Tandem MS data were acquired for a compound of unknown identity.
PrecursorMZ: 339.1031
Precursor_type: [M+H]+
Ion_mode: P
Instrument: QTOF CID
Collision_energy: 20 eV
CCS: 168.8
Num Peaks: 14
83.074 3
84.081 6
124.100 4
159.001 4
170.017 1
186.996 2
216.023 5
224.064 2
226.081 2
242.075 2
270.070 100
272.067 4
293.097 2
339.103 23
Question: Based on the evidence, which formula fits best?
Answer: C15H16ClFN4O2
Question: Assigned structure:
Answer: O=C(O)C(c1c(F)cccc1Cl)N1CCCC(n2ccnn2)C1
